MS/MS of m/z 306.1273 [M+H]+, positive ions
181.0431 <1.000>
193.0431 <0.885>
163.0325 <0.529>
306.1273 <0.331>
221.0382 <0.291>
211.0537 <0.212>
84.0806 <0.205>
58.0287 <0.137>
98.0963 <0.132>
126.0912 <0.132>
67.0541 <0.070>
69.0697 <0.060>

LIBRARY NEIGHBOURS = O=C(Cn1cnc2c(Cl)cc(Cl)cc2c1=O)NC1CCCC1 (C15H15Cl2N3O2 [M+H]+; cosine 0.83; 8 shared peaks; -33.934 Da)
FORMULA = C15H19N3O2S
FRAGMENTS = 221.0382 C10H9N2O2S+; 193.0431 C9H9N2OS+; 181.0431 C8H9N2OS+; 163.0325 C8H7N2S+; 84.0806 C5H10N+
SMILES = C1CCCC1NC(=O)Cn1cnc2sc(C)c(C)c2c1=O
NAME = N-cyclopentyl-2-(5,6-dimethyl-4-oxothieno[2,3-d]pyrimidin-3(4H)-yl)acetamide
INSTRUMENT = Orbitrap ID-X
COLLISION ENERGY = NCE 45%
